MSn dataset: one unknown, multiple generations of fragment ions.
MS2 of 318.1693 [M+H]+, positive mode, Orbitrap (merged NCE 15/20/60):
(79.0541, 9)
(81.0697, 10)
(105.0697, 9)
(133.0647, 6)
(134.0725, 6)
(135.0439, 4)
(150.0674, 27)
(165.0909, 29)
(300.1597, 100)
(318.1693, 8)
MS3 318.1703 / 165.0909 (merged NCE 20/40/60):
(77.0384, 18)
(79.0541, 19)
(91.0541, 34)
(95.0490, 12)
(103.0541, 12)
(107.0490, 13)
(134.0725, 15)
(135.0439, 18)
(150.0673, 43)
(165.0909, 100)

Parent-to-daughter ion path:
C18H24NO4+, minus C8H11NO2 gives C10H13O2+
Q: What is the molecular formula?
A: C18H23NO4
Q: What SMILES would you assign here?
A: C12=C(CCCC1)C(O)N(CCc1ccc(OC)c(OC)c1)C2=O
Q: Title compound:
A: 2-[2-(3,4-dimethoxyphenyl)ethyl]-3-hydroxy-2,3,4,5,6,7-hexahydro-1H-isoindol-1-one
